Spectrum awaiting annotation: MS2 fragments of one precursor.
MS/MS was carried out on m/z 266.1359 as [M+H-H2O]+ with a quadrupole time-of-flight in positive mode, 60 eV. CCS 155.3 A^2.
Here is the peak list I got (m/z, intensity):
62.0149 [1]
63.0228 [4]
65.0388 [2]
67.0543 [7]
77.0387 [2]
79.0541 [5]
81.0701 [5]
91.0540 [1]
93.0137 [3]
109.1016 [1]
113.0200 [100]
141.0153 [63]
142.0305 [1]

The [M+H-H2O]+ assignment implies a neutral mass of 266.1359 + 17.0033 = 283.1392 Da.
Mass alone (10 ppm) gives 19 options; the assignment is C15H19F2NO2, error +2.8 ppm, RDBE 6.
Diagnostic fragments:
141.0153 C7H3F2O+, loss of C8H15N
113.0200 C6H3F2+, loss of C9H15NO
93.0137 C6H2F+, loss of C9H16FNO
81.0701 C6H9+, loss of C9H9F2NO
79.0541 C6H7+, loss of C9H11F2NO
67.0543 C5H7+, loss of C10H11F2NO
The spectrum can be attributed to 2,3-difluoro-N-[(2-hydroxy-1-methylcyclohexyl)methyl]benzamide, C15H19F2NO2, CC1(CNC(=O)c2cccc(F)c2F)CCCCC1O.
